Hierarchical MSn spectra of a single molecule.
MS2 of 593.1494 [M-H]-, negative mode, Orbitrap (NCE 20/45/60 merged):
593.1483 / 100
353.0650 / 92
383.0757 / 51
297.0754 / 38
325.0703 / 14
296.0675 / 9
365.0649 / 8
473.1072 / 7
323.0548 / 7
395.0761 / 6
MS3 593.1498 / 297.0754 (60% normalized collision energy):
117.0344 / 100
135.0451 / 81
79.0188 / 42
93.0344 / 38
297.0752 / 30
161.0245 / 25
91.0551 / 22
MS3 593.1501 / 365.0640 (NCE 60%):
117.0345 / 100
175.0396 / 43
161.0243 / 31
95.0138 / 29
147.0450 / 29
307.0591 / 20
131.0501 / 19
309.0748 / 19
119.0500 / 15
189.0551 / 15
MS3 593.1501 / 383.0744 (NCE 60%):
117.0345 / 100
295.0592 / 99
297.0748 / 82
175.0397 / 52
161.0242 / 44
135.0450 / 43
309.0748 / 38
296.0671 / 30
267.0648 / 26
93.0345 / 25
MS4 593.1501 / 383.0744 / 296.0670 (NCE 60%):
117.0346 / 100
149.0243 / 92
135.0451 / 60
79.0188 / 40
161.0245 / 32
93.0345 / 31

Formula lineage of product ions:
C27H29O15-, minus C10H16O10 gives C17H13O5-
C27H29O15-, minus C7H16O8 gives C20H13O7-
C27H29O15-, minus C7H14O7 gives C20H15O8-, minus C3H3O3 gives C17H12O5-
{"formula": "C27H30O15", "np_class": "Shikimates and Phenylpropanoids / Flavonoids / Flavones", "name": "Vicenin 2", "smiles": "O=c1cc(-c2ccc(O)cc2)oc2c(C3OC(CO)C(O)C(O)C3O)c(O)c(C3OC(CO)C(O)C(O)C3O)c(O)c12", "reported_from": "Passiflora incarnata, Citrus reticulata, among others"}
